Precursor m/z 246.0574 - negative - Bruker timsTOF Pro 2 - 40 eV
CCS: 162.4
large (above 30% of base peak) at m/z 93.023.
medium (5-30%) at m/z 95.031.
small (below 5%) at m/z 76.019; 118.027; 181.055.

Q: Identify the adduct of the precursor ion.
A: [M-H]-
Q: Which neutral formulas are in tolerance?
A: C5H12ClF2N5O2 (-0.3 ppm), C13H10FNO3 (+0.8 ppm), C10H11F2NO4 (-3.8 ppm), C8H13N3O4S (+8.1 ppm); 24 CHNOPSFCl formulas within 10 ppm
Q: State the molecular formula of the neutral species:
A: C13H10FNO3
Q: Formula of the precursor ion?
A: C13H9FNO3-
Q: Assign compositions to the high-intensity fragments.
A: 95.031 C6H4F-, 76.019 C5H2N-
Q: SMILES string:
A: O=C(O)c1ccc(OCc2ccccc2F)nc1
